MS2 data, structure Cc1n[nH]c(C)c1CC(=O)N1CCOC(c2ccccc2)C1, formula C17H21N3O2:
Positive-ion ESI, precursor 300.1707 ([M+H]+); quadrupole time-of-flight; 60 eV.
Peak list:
strong (>30%): 109.076 [C6H9N2+]
medium (5-30%): 68.050 [C4H6N+] 103.054 [C8H7+]
weak (<5%): 77.038 [C6H5+] 80.051 [C5H6N+] 82.064 [C5H8N+] 91.054 [C7H7+] 115.055 [C9H7+] 118.066 [C8H8N+] 128.063 [C10H8+] 137.071 [C7H9N2O+]
